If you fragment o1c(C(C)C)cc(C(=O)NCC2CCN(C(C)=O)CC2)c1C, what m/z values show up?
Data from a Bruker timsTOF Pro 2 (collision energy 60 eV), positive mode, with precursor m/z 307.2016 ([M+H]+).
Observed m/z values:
(77.039 24%)[C6H5+]  (79.055 57%)[C6H7+]  (81.070 100%)[C6H9+]  (91.055 8%)[C7H7+]
(94.041 4%)[C6H6O+]  (98.097 20%)[C6H12N+]  (103.055 6%)[C8H7+]  (105.071 26%)[C8H9+]
(107.050 4%)[C7H7O+]  (109.065 24%)[C7H9O+]  (133.066 4%)[C9H9O+]  (151.076 98%)[C9H11O2+]
